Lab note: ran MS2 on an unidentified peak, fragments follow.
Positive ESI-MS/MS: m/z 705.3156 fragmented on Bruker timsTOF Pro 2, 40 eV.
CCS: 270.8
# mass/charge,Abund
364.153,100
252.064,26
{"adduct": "[2M+Na]+", "formula": "C20H23NO4", "smiles": "c1(C2CC2)oc(-c2ccccc2)nc1C(=O)OC(C)C1CCOCC1"}
